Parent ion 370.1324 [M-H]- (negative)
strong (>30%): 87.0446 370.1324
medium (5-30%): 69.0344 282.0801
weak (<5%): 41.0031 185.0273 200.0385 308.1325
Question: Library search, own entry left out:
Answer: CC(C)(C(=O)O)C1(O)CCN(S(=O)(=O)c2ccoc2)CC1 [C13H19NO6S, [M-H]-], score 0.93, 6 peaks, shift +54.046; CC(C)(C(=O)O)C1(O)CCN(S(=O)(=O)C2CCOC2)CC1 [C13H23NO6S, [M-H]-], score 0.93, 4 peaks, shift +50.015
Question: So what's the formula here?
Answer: C17H25NO6S
Question: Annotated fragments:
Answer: 282.0801 C13H16NO4S-, 87.0446 C4H7O2-, 69.0344 C4H5O-
Question: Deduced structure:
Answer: COCc1cccc(S(=O)(=O)N2CCC(O)(C(C)(C)C(=O)O)CC2)c1
Question: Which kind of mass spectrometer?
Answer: Orbitrap ID-X, MSn scans merged into one pseudo-MS2
Question: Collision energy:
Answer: stepped or merged NCE 20/30/40/60
